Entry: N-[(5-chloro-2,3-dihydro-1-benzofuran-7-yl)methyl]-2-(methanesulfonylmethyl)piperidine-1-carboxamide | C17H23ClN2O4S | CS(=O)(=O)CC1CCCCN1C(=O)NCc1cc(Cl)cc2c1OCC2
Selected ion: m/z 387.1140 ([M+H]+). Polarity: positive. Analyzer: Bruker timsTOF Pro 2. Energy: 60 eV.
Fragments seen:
High (above 30% of base peak) at m/z 84.0815 [C5H10N+], 139.0315 [C8H8Cl+], 167.0263 [C9H8ClO+].
Mid (5-30%) at m/z 77.0393 [C6H5+], 81.0706 [C6H9+], 95.0167 [C2H7O2S+], 98.0972 [C6H12N+], 103.0549 [C8H7+], 132.0576, 178.0905 [C7H16NO2S+].
Low (below 5%) at m/z 79.0551 [C6H7+], 124.0761 [C7H10NO+], 131.0497 [C9H7O+].
CCS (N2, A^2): 185.1
